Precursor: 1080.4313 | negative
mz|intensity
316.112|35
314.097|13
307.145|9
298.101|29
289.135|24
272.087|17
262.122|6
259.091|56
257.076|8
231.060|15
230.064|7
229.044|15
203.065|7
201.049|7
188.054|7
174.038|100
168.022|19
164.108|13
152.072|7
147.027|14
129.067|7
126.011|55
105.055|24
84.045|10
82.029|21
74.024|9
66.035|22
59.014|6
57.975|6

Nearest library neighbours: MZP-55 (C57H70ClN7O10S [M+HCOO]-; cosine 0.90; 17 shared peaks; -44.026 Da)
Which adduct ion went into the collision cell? [M+HCOO]-
Molecular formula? C55H66ClN7O9S
Major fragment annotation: 298.101 C16H16N3OS-; 259.091 C14H15N2OS-; 126.011 C6H5ClN-; 82.029 C4H4NO-; 66.035 C4H4N-
Title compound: MZP-54
Suggested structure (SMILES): CC(=O)N1c2ccc(-c3ccc(C(=O)NCCOCCOCCOCC(=O)NC(C(=O)N4CC(O)CC4C(=O)NCc4ccc(-c5scnc5C)cc4)C(C)(C)C)cc3)cc2C(Nc2ccc(Cl)cc2)CC1C
Which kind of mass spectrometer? Orbitrap ID-X
Collision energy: 60% (normalized)
